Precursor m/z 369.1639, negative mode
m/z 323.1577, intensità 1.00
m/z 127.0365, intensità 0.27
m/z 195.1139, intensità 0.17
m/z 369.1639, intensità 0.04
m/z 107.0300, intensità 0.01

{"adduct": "[M+HCOO]-", "candidate_formulas": "C14H23F3N2O3 (-1.2 ppm), C17H22F2N2O2 (+2.4 ppm), C14H26F2N2O2S (-8.0 ppm), C12H20F4N6 (-8.8 ppm), C15H30FO2PS (-9.6 ppm); 31 CHNOPSFCl formulas within 10 ppm", "formula": "C17H22F2N2O2", "smiles": "O=C(Cc1ccc(F)c(F)c1)NC1CCCC1N1CCC(O)C1", "instrument": "Bruker timsTOF Pro 2", "collision_energy": "20/40/60 eV combined", "ccs": "182.5"}
